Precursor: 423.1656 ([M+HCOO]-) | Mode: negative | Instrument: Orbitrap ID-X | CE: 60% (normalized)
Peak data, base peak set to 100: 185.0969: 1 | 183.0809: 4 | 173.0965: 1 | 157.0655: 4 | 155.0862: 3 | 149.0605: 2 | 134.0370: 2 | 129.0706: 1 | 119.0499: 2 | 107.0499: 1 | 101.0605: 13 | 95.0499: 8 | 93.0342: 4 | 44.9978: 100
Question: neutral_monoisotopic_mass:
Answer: 378.1679
Question: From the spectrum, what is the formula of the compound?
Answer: C20H26O7
Question: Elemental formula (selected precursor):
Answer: C21H27O9-
Question: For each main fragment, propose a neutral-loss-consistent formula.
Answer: 101.0605 C5H9O2-; 44.9978 CHO2-
Question: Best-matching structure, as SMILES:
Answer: C=C1C(=O)OC2C=C(CO)CCC=C(C=O)C(O)C(OC(=O)C(C)CC)C12
